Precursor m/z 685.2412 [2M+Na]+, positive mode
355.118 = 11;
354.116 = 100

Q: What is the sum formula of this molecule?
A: C13H16F3N5O2
Q: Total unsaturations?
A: 7
Q: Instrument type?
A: Bruker timsTOF Pro 2
Q: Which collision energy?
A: 40 eV
Q: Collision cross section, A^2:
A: 235.9
